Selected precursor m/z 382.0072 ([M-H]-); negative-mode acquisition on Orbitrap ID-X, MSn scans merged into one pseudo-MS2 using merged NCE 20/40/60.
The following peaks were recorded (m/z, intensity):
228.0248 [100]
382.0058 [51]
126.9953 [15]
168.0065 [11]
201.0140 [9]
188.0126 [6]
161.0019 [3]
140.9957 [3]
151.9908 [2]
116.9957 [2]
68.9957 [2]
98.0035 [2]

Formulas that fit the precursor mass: C15H8ClF6NO2 (-0.8 ppm), C14H9ClF2N5O2P (-1.5 ppm), C20H8ClF2NO3 (-4.2 ppm); 89 CHNOPSFCl formulas within 5 ppm
Predicted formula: C15H8ClF6NO2
Interpreted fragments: 228.0248 C8H4F6N-, 188.0126 C8H2F4N-, 168.0065 C8HF3N-, 126.9953 C6H4ClO-
Connectivity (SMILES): O=C(Nc1cc(C(F)(F)F)cc(C(F)(F)F)c1)c1cc(Cl)ccc1O
